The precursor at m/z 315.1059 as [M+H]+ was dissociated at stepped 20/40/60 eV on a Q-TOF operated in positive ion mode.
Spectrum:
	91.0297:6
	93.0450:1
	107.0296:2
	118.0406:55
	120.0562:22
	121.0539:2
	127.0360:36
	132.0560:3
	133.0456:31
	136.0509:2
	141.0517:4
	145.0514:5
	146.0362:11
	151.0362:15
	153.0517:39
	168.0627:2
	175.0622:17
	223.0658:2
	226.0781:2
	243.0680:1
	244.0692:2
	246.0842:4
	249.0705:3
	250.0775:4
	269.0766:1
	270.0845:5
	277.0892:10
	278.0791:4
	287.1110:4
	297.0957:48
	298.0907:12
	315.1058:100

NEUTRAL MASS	314.0979
PRECURSOR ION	C16H13F2N4O+
FRAGMENTS	297.0957 C16H11F2N4+, 175.0622 C8H7N4O+, 153.0517 C9H7F2+, 151.0362 C9H5F2+, 146.0362 C7H4N3O+, 145.0514 C7H5N4+, 141.0517 C8H7F2+, 127.0360 C7H5F2+
NEUTRAL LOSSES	H2O (water) to 297.0957
FORMULA	C16H12F2N4O
RDBE	12
GROUPS	amide; benzene ring; imidazole; aryl fluoride
SMILES	C1(NC(=O)c2nccn3ccnc23)CC1c1ccc(F)cc1F
